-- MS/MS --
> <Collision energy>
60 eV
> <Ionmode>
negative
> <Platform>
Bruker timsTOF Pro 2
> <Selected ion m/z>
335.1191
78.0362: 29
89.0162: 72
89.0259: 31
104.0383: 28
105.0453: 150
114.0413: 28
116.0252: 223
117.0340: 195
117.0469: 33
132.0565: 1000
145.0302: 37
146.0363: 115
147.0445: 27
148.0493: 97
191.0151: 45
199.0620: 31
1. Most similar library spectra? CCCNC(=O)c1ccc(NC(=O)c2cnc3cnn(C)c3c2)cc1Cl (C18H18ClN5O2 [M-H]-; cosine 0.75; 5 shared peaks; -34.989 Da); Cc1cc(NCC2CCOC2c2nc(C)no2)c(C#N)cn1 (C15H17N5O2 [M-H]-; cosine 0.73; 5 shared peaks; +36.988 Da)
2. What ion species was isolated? [M-H]-
3. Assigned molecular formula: C15H20N4O3S
4. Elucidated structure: COc1c(C(=O)NCC2(S(C)=O)CCC2)cnc2c1cnn2C
5. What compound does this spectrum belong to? N-[(1-methanesulfinylcyclobutyl)methyl]-4-methoxy-1-methyl-1H-pyrazolo[3,4-b]pyridine-5-carboxamide
